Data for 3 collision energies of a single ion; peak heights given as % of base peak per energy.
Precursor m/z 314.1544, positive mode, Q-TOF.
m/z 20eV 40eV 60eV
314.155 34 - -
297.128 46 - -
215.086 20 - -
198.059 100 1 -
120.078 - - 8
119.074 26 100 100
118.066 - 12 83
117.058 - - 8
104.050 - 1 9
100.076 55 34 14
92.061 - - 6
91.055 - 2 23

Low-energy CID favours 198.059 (C9H12NO2S+), whereas high-energy CID favours 119.074 (C8H9N+).
1. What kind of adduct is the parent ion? [M+H]+
2. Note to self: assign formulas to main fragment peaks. 297.128 C14H21N2O3S+; 215.086 C9H15N2O2S+; 198.059 C9H12NO2S+; 119.074 C8H9N+; 118.066 C8H8N+; 100.076 C5H10NO+; 91.055 C7H7+
3. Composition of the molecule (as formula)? C14H23N3O3S
4. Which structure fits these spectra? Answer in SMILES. CC(N)CCC(=O)NC(C)c1ccccc1NS(C)(=O)=O
